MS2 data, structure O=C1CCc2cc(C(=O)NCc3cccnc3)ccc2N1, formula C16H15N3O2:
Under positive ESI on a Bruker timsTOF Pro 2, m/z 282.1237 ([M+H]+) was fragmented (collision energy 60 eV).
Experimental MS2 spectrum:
+++ (>30%): 118.066, 117.058, 91.054, 174.056, 146.061, 104.050 | ++ (5-30%): 77.039, 92.050, 93.058, 132.045 | + (<5%): 116.050, 80.050, 78.034
Ion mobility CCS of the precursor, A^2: 177.4
